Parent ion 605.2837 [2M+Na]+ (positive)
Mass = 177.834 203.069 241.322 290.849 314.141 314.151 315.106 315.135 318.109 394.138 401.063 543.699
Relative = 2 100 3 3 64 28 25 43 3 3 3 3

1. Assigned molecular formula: C16H21NO4
2. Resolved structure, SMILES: O=C(O)C1CCCCN1C(=O)COCCc1ccccc1
3. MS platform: Bruker timsTOF Pro 2
4. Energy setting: 40 eV
5. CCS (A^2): 224.8
